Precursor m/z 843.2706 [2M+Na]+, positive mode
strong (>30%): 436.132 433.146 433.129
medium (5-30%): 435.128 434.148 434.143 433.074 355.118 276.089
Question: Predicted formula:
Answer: C21H22N4O3S
Question: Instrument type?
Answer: Bruker timsTOF Pro 2
Question: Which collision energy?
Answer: 40 eV
Question: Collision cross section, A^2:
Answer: 271.8
